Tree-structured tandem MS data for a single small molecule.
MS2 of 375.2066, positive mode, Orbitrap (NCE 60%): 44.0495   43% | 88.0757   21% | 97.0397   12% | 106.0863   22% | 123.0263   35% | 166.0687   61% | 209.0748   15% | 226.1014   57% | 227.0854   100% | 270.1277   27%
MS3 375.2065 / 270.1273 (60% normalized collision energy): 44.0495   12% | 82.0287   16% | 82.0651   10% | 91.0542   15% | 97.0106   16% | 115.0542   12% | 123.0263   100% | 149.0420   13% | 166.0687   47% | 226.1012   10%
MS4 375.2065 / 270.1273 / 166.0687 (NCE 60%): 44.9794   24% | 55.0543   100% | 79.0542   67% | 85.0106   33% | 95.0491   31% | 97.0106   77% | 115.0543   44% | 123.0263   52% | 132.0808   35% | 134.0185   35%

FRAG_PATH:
C16H31N4O4S+, minus C4H11NO2 gives C12H20N3O2S+, minus C3H8N2O2 gives C9H12NS+
Question: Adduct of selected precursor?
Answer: [M+H]+
Question: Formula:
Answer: C16H30N4O4S
Question: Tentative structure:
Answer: NCCOCCOCCNC(=O)CCCCC1SCC2NC(=O)NC21
